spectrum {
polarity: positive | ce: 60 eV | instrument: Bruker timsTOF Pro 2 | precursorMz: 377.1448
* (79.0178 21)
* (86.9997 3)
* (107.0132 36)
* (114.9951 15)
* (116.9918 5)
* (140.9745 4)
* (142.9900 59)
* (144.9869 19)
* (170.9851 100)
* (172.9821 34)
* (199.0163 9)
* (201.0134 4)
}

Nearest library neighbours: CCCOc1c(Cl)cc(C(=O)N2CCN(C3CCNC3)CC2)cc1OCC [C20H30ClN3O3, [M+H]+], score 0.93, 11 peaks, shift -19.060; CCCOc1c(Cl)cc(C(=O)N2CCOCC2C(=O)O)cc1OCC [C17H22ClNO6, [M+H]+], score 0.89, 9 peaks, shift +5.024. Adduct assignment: [M+H]+. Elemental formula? C17H23ClF2N2O3. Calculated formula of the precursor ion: C17H24ClF2N2O3+. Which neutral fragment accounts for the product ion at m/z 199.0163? C8H16F2N2. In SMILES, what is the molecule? CCCOc1c(Cl)cc(C(=O)N2CCNCC2C(F)F)cc1OCC.
